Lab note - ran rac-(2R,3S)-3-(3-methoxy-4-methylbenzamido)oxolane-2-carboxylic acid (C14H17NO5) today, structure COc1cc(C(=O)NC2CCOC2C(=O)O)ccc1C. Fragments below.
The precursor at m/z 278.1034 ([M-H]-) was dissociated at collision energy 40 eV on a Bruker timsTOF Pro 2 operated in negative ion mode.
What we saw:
Big peaks: [106.042 121.066 164.071]
Mid-size peaks: [116.054 148.054 148.063 163.078 188.071 204.103 234.113]
Small peaks: [278.106]
